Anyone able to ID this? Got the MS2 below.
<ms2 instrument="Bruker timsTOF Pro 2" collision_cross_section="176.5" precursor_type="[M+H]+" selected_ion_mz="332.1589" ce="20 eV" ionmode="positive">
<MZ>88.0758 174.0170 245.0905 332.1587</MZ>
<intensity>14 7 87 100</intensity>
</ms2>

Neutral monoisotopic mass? 331.1508. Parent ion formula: C15H21F3N3O2+. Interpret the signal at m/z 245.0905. C11H12F3N2O+. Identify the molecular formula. C15H20F3N3O2. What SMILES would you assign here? N1(C(C)(C)CNC(=O)c2ccc(C(F)(F)F)nc2)CCOCC1.
